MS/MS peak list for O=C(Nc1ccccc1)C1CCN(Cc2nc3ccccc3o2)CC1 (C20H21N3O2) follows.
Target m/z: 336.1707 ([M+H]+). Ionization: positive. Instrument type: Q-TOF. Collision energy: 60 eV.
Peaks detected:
96.081 100 C6H10N+
132.045 56 C8H6NO+
120.045 46 C7H6NO+
174.092 41 C11H12NO+
92.050 31 C6H6N+
77.039 30 C6H5+
94.065 24 C6H8N+
106.065 22 C7H8N+
188.107 21 C12H14NO+
217.133 16 C13H17N2O+
146.060 12 C9H8NO+
104.050 11 C7H6N+
